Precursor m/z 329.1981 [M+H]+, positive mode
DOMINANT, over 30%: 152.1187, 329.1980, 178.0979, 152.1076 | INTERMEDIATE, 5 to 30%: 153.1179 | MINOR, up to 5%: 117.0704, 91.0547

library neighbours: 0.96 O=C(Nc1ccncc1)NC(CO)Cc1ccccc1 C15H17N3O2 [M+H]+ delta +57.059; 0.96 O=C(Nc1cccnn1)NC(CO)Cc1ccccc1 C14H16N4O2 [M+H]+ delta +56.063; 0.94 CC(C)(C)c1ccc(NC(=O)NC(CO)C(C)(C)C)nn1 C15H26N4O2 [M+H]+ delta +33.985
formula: C18H24N4O2
fragments: 178.0979 C9H12N3O+, 152.1187 C8H14N3+, 152.1076 C9H14NO+, 117.0704 C9H9+
smiles: CC(C)(C)c1ccc(NC(=O)NC(CO)Cc2ccccc2)nn1
instrument: Bruker timsTOF Pro 2
collision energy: 20 eV
ccs: 186.1
